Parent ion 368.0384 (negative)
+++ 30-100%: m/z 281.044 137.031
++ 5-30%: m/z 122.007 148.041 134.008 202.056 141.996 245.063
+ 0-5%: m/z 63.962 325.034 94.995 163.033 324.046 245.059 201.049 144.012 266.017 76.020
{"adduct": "[M-H]-", "candidate_formulas": "C14H15N3O5S2 (+1.0 ppm), C8H18Cl2FN5O4S (+4.4 ppm), C16H16ClNO5S (+5.2 ppm), C14H18ClF2NO2S2 (+5.7 ppm); 153 CHNOPSFCl formulas within 10 ppm", "formula": "C14H15N3O5S2", "fragments": "281.044 C12H13N2O2S2-, 137.031 C7H7NS-, 122.007 C6H4NS-", "smiles": "CSc1cc(C(=O)O)ccc1NS(=O)(=O)c1cc(C(N)=O)n(C)c1", "instrument": "Bruker timsTOF Pro 2", "collision_energy": "40 eV", "ccs": "177.1"}
